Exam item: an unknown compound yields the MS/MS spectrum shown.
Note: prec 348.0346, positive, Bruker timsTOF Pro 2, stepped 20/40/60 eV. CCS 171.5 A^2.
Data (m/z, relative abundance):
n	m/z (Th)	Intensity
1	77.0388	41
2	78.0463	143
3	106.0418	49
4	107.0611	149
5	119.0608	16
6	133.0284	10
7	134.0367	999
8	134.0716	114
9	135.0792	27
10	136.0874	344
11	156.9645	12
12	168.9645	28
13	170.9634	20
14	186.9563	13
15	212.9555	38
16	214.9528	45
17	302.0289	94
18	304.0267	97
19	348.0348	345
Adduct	[M+H]+
Formula	C15H14BrN3O2
Name	2-(3-bromophenyl)-2-{5H,6H,7H,8H-pyrido[3,4-b]pyrazin-6-yl}acetic acid
Smiles	O=C(O)C(c1cccc(Br)c1)N1CCc2nccnc2C1
